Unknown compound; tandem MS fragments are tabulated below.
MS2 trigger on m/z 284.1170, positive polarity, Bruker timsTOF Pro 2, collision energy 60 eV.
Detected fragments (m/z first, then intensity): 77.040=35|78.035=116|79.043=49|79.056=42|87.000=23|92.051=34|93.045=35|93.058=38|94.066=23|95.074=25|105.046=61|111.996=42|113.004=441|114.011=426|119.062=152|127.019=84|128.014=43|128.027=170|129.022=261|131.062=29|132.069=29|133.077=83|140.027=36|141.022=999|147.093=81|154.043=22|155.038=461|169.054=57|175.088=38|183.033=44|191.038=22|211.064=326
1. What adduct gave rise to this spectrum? [M+H]+
2. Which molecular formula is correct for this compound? C13H18ClN3O2
3. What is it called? 2-[1-(3-chloropyridin-4-yl)-3-hydroxypiperidin-3-yl]-N-methylacetamide
4. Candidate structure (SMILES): CNC(=O)CC1(O)CCCN(c2ccncc2Cl)C1
